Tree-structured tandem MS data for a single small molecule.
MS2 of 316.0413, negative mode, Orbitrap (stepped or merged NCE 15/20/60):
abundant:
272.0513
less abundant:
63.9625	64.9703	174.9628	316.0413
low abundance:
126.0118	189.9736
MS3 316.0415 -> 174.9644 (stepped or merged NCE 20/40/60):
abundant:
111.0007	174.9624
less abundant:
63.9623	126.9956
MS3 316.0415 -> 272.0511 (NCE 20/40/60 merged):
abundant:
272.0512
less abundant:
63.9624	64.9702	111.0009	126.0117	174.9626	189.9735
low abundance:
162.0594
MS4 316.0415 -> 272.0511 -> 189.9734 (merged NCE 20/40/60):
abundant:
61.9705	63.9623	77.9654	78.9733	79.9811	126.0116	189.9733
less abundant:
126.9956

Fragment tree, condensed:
C13H15ClNO4S- -(CO2)-> C12H15ClNO2S- -(C6H10)-> C6H5ClNO2S-
Determine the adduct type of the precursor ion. [M-H]-. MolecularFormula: C13H16ClNO4S. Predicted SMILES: C1CCC(CC(=O)O)N(S(=O)(=O)c2ccc(Cl)cc2)C1.
